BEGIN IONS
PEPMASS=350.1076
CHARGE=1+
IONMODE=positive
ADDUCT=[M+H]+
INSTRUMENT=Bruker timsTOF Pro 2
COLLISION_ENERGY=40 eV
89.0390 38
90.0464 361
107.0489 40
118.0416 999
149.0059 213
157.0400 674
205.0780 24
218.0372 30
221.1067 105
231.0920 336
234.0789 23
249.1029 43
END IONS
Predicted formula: C18H15N5OS
Proposed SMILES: Cc1ccc(C#N)cc1NC(=O)c1ccc(CSc2nnc[nH]2)cc1
